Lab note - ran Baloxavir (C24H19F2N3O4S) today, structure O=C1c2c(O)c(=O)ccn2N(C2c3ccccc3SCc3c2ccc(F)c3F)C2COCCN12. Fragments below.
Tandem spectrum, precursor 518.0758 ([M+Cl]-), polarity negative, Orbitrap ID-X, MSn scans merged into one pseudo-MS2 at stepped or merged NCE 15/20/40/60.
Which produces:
(235.0595,1.00)
(234.0517,0.14)
(179.0456,0.47)
(177.0174,0.86)
(167.0457,0.15)
(109.0167,0.14)
(106.0170,0.53)
(41.9983,0.15) (CNO-)
